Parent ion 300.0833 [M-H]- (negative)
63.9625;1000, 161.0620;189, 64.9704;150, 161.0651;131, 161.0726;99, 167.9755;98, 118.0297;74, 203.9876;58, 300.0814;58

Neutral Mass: 301.0903
Formula: C14H20ClNO2S
Precursor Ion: C14H19ClNO2S-
Fragments: 203.9876 C7H7ClNO2S-; 161.0651 C7H13O2S-; 64.9704 HO2S-; 63.9625 O2S-
Groups: sulfonamide; benzene ring; aryl chloride
Smiles: Clc1ccccc1CNS(=O)(=O)CC1CCCCC1
Instrument: Bruker timsTOF Pro 2
Collision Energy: 40 eV
Ccs: 173.5
